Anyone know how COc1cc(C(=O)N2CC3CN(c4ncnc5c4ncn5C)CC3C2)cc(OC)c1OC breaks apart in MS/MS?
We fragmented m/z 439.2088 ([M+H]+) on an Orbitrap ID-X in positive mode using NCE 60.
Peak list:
small peaks, up to 5%: [77.0384,81.0333,81.0696,95.0488,96.0567,111.0803,122.0360,185.0810]
mid-size peaks, 5 to 30%: [79.0540,109.0646,124.0517,139.0751,152.0466,167.0702]
big peaks, over 30%: [195.0650]
